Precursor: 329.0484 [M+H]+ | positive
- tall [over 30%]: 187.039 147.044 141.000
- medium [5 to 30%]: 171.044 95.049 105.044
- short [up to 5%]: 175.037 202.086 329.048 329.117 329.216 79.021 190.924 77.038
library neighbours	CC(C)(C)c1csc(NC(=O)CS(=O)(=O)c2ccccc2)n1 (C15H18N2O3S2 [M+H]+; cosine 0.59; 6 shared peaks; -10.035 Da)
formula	C17H12O5S
class	Phenylpropanoids and polyketides / Coumarins and derivatives
smiles	O=C(CS(=O)(=O)c1ccccc1)c1cc2ccccc2oc1=O
name	3-[2-(benzenesulfonyl)acetyl]chromen-2-one
instrument	Orbitrap ID-X
collision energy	NCE 30
